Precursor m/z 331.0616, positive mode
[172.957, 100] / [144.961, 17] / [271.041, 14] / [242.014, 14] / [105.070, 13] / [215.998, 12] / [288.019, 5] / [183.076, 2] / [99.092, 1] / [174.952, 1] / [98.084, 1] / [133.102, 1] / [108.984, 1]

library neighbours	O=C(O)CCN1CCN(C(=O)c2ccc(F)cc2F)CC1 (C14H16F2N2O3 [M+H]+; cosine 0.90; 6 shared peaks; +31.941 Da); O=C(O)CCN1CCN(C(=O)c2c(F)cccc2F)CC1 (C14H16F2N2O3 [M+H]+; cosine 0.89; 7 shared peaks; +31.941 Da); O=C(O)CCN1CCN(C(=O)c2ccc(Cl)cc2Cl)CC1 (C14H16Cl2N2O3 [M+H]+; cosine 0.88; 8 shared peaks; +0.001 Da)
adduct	[M+H]+
candidate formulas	C10H11FN6O4S (-1.0 ppm), C14H16Cl2N2O3 (+1.6 ppm), C13H15F5S2 (+2.4 ppm), C15H16F2O2S2 (-5.0 ppm), C10H14N6O3S2 (-7.7 ppm); 104 CHNOPSFCl formulas within 10 ppm
formula	C14H16Cl2N2O3
fragments	271.041 C12H13Cl2N2O+, 242.014 C11H10Cl2NO+, 215.998 C9H8Cl2NO+, 172.957 C7H3Cl2O+, 144.961 C6H3Cl2+
rdbe	7
smiles	O=C(O)CCN1CCN(C(=O)c2cc(Cl)cc(Cl)c2)CC1
instrument	Bruker timsTOF Pro 2
collision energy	40 eV
ccs	180.3
